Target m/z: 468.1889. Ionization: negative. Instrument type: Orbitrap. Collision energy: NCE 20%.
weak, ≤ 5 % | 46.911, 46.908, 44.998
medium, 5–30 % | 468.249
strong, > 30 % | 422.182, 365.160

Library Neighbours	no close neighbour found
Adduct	[M+HCOO]-
Candidate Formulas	C22H25N5O4 (+0.1 ppm), C15H30FN7O2S2 (+4.9 ppm), C13H32Cl2FN7O3 (-4.9 ppm); 58 CHNOPSFCl formulas within 5 ppm
Formula	C22H25N5O4
Neutral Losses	CH2O2 (formic acid from the adduct) to 422.182
Rdbe	13
Smiles	CNC(=O)Nc1cc(Oc2cncc(C)c2)c(-c2ccc(OCC(C)(C)O)nc2)cn1
